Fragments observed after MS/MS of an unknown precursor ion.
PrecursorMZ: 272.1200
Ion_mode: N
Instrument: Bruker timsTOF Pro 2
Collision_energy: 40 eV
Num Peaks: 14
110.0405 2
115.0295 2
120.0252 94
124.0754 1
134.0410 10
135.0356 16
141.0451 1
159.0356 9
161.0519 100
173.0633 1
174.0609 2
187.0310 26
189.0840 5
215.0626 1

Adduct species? [M-H]-
Neutral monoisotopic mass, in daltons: 273.1277
What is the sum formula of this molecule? C15H16FN3O
Structural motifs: amide; aniline nitrogen; nitrile; benzene ring; pyrrolidine; aryl fluoride
Inferred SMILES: N1(c2ccc(F)cc2C#N)CCCC1C(=O)NC1CC1
